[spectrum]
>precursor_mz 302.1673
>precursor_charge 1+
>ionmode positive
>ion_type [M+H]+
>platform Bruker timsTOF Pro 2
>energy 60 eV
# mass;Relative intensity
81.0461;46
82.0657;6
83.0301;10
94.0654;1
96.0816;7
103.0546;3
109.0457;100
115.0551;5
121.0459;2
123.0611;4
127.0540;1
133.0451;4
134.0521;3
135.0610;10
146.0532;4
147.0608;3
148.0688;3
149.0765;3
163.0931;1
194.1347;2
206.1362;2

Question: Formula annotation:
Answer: C17H20FN3O
Question: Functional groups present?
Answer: amide, benzene ring, piperidine, pyrazole, aryl fluoride
Question: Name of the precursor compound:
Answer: 1-{4-[(4-fluorophenyl)methyl]piperidin-1-yl}-2-(1H-pyrazol-1-yl)ethan-1-one
Question: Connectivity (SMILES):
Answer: C1CC(Cc2ccc(F)cc2)CCN1C(=O)Cn1cccn1
